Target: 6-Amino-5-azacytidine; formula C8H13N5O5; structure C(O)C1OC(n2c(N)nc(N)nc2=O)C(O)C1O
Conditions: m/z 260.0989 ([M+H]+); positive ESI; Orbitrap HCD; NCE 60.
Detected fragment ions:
mass/charge	I	annotation
43.0291	12
68.0242	2
69.0082	10
85.0508	6	C2H5N4+
86.0347	89
128.0567	100	C3H6N5O+
